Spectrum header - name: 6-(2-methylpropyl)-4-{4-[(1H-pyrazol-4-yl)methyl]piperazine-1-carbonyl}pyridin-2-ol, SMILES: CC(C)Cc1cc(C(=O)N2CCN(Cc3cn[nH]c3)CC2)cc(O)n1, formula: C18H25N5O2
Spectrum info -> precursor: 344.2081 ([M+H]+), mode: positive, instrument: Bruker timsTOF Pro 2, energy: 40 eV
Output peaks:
81.0456 : 33; 85.0767 : 5; 94.0294 : 18; 107.0858 : 4; 108.0450 : 3; 150.0922 : 13; 178.0869 : 100; 179.0826 : 2; 180.1012 : 2; 221.1299 : 44; 247.1429 : 4; 264.1711 : 90
CCS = 216.1
